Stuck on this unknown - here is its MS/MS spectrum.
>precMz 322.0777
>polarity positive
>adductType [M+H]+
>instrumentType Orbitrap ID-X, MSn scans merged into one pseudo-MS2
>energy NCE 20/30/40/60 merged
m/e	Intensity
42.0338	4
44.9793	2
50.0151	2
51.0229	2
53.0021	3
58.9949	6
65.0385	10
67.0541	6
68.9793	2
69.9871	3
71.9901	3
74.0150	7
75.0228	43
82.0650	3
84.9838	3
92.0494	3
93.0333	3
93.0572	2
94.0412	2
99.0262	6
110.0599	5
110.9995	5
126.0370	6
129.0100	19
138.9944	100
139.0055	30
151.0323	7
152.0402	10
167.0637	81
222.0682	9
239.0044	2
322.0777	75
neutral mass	321.0703
precursor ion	C15H17ClN3OS+
fragments	167.0637 C8H11N2S+; 138.9944 C7H4ClO+; 75.0228 C6H3+
formula	C15H16ClN3OS
rdbe	9
groups	amide; benzene ring; piperidine; aryl chloride
smiles	Cc1nnc(C2CCCN(C(=O)c3ccc(Cl)cc3)C2)s1
